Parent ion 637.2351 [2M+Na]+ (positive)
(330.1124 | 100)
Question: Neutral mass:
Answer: 307.1220
Question: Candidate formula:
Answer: C16H18FNO4
Question: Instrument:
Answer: Bruker timsTOF Pro 2
Question: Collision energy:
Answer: 20 eV
Question: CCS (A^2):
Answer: 240.9
